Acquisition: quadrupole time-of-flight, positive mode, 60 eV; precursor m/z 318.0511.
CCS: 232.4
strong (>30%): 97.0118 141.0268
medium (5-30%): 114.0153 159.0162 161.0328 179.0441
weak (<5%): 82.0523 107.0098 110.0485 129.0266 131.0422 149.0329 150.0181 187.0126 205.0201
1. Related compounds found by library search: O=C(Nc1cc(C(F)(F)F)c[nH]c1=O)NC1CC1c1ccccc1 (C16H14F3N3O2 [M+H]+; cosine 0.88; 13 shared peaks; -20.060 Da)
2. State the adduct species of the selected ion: [M+H]+
3. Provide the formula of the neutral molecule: C12H10F3N3O2S
4. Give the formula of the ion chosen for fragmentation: C12H11F3N3O2S+
5. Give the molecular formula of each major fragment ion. 161.0328 C6H4F3N2+; 159.0162 C6H2F3N2+; 149.0329 C5H4F3N2+; 114.0153 C5H2F2N+
6. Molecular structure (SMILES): O=C(NCc1ccsc1)Nc1cc(C(F)(F)F)c[nH]c1=O
